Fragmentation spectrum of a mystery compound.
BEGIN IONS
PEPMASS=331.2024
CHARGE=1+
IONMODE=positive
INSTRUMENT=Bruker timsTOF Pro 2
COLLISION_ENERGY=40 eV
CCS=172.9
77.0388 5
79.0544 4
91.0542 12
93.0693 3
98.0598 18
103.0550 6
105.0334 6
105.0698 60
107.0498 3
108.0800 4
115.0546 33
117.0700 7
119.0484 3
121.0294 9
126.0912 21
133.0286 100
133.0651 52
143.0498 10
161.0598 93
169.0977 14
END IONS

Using [M+H]+, the arithmetic 331.2024 - 1.0073 gives 330.1951 Da for M.
Of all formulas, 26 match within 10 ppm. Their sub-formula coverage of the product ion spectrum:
C12H26N8OS +0.3 ppm, 91%
C19H26N2O3 +2.4 ppm, 100%
C14H27ClN6O +5.0 ppm, 75%
C13H27N6O2P +5.5 ppm, 49%
C14H24F2N6O -8.6 ppm, 64%
Looks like C19H26N2O3 is the answer: fragments fit, +2.4 ppm, RDBE 8.
The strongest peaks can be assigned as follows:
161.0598 C10H9O2+, loss of C9H18N2O
133.0651 C9H9O+, loss of C10H18N2O2
133.0286 C8H5O2+, loss of C11H22N2O
126.0912 C7H12NO+, loss of C12H15NO2
115.0546 C9H7+, loss of C10H20N2O3
105.0698 C8H9+, loss of C11H18N2O3
98.0598 C5H8NO+, loss of C14H19NO2
Parts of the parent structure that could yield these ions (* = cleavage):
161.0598 *C(=O)c1ccccc1OCC=C
133.0651 *c1ccccc1OCC=C
133.0286 *COc1ccccc1C(*)=O
98.0598 *C(*)N1CCC(O)C1
Confirmed: C=CCOc1ccccc1C(=O)N1CCC(N2CCC(O)C2)CC1 (C19H26N2O3).
